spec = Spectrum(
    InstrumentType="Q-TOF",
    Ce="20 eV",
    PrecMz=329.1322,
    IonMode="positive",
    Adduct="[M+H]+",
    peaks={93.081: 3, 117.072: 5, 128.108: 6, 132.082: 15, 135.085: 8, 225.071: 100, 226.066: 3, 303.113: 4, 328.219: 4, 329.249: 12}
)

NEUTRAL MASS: 328.1245
FORMULA: C18H20N2O2S
SMILES: O=S(=O)(N1CCc2ccccc2C1)N1CCC1c1ccccc1
